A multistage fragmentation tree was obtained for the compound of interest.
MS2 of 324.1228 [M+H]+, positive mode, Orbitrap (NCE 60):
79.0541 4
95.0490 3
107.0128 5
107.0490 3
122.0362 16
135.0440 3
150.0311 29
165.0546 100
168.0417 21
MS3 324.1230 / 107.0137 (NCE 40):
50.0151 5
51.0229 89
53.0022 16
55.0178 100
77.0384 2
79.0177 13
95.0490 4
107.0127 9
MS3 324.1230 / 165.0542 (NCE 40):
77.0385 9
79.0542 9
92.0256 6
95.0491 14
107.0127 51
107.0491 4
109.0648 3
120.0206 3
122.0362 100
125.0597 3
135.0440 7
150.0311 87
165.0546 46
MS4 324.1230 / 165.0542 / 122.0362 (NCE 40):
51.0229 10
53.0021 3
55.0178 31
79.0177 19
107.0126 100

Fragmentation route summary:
C19H18NO4+, minus C10H9NO gives C9H9O3+, minus C2H3O gives C7H6O2+
So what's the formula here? C19H17NO4. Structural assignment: c1(C)ccc2cccc(OC(=O)c3c(OC)cccc3OC)c2n1. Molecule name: GNF-Pf-1456.
